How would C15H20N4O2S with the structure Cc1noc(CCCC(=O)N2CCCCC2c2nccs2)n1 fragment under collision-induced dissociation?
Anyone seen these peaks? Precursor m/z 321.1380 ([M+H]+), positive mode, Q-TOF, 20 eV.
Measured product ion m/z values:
84.0814 150 C5H10N+
86.0066 25 C3H4NS+
125.0715 20 C6H9N2O+
153.0662 999 C7H9N2O2+
169.0796 324 C8H13N2S+
321.1387 356 C15H21N4O2S+
